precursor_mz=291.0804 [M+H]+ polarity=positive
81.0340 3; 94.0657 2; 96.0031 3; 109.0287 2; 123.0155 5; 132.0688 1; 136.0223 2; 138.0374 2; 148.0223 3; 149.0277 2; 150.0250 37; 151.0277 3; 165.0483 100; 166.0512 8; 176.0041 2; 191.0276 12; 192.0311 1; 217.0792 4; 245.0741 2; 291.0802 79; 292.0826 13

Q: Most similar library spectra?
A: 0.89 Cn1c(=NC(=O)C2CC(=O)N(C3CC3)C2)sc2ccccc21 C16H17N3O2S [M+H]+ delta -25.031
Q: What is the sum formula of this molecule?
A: C14H14N2O3S
Q: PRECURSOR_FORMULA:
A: C14H15N2O3S+
Q: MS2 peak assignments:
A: 217.0792 C12H13N2S+, 191.0276 C9H7N2OS+, 165.0483 C8H9N2S+, 150.0250 C7H6N2S+, 148.0223 C8H6NS+
Q: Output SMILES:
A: Cn1c(=NC(=O)CC2COC(=O)C2)sc2ccccc21
Q: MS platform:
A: Bruker timsTOF Pro 2
Q: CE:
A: stepped 20/40/60 eV
Q: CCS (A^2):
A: 159.1
